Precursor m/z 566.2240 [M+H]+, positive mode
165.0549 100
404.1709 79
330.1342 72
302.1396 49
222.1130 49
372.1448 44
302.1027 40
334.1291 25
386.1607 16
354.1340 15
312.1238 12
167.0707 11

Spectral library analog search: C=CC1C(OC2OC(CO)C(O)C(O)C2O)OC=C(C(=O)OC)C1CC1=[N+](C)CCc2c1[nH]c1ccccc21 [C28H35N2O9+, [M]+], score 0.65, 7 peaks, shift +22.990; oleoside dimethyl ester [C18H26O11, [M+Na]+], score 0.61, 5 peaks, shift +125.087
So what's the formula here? C27H35NO12
Neutral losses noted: C6H10O5 (an anhydrohexose) to 404.1709
Predicted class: Lipids and lipid-like molecules > Prenol lipids > Terpene glycosides
What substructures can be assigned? ester, amide, phenol, alcohol, methoxy, glycoside, benzene ring
Report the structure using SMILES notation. C=CC1C(OC2OC(CO)C(O)C(O)C2O)OC=C(C(=O)OC)C1CC1c2cc(O)c(O)cc2CCN1C(C)=O
Q: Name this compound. Ipecoside
Which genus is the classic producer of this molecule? Carapichea
MS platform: Orbitrap ID-X
CE: 20% (normalized)
